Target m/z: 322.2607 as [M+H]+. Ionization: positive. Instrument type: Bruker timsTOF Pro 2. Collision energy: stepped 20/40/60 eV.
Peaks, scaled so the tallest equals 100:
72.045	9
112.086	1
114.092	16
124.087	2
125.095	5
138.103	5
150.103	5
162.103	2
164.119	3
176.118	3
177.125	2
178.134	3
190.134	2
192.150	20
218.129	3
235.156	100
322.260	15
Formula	C17H31N5O
Smiles	CCN(C(=O)N1CCC(Cc2n[nH]c(C(C)C)n2)CC1)C(C)C
